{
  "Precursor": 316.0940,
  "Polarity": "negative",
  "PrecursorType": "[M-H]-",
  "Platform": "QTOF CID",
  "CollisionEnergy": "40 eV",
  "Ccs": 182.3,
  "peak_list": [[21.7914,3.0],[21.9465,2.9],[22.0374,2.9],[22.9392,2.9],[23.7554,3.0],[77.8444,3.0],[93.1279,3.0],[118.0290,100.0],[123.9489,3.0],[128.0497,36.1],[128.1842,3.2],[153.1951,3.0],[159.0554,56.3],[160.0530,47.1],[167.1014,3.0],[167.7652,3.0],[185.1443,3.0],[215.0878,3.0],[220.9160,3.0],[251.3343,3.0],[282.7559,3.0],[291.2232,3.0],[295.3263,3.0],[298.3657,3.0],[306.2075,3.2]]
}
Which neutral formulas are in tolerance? C15H15N3O5 (+0.3 ppm), C14H21FNO2PS (-0.6 ppm), C9H24N3O3PS2 (+5.1 ppm), C10H19Cl2F2N5 (+8.6 ppm), C12H25Cl2NO2S (+9.4 ppm); 52 CHNOPSFCl formulas within 10 ppm
Q: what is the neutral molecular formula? C15H15N3O5
Any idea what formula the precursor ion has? C15H14N3O5-
Interpreted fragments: 160.0530 C8H6N3O-, 159.0554 C9H7N2O-, 128.0497 C9H6N-, 118.0290 C7H4NO-
rdbe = 10
Please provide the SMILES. Cc1noc(-c2ccccc2C(=O)N2CCOC(C(=O)O)C2)n1
Identify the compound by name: 4-[2-(3-methyl-1,2,4-oxadiazol-5-yl)benzoyl]morpholine-2-carboxylic acid
